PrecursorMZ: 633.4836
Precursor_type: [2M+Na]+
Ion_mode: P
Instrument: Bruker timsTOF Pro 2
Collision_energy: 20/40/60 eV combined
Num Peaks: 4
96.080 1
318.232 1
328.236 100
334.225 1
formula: C18H31N3O
fragments: 328.236 C18H31N3NaO+
groups: tertiary amine; urea; piperidine; pyrrolidine
smiles: CCCN1CCC(CNC(=O)N2CC3CC=CCC3C2)CC1
name: N-[(1-propylpiperidin-4-yl)methyl]-2,3,3a,4,7,7a-hexahydro-1H-isoindole-2-carboxamide
